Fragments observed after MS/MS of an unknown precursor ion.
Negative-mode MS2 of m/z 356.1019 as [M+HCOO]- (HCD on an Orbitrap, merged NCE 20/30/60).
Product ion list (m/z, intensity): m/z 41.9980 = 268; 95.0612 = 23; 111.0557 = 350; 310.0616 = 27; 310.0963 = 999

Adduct [M+HCOO]- -> M = 356.1019 - 44.9982 = 311.1037 Da
Accurate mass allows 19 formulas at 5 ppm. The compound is C14H18ClN3O3 (+0.1 ppm, 7 rings plus double bonds).
Product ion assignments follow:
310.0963 C14H17ClN3O3-, loss of formic acid from the adduct (CH2O2)
111.0557 C5H7N2O-, loss of C10H12ClNO4
41.9980 CNO-, loss of C14H19ClN2O4; cyanate
What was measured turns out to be CCOC(=O)N1CCN(C(=O)Nc2cccc(Cl)c2)CC1, i.e. C14H18ClN3O3.
